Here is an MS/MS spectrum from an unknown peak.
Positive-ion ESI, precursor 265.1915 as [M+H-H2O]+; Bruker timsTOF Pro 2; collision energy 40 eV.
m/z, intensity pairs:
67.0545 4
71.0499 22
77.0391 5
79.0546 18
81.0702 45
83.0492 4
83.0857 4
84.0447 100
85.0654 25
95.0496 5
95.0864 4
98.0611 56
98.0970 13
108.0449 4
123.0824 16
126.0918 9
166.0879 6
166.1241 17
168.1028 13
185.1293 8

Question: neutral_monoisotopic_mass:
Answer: 282.1943
Question: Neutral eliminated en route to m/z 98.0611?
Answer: C10H17NO
Question: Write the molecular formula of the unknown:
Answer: C15H26N2O3
Question: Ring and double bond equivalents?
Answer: 4
Question: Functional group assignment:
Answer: lactam, alcohol, secondary amine
Question: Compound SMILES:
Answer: O=C1CCC(NCC2(O)CCCC2)C(C2CCCO2)N1
